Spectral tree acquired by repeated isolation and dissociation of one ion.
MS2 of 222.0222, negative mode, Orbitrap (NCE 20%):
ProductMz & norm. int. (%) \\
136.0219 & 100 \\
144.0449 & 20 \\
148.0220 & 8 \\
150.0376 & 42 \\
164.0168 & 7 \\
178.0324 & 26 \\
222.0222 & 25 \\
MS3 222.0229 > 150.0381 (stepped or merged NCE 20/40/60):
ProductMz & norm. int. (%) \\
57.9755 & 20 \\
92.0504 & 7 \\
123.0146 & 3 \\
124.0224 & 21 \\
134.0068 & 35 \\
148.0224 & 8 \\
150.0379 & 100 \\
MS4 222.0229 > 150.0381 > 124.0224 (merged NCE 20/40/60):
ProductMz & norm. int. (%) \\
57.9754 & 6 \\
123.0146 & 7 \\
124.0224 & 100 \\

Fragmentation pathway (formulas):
C10H8NO3S- -(C2O3)-> C8H8NS- -(C2H2)-> C6H6NS-
Which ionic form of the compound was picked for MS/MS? [M-H]-. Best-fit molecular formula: C10H9NO3S. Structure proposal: O=C(O)CN1C(=O)CSc2ccccc21.
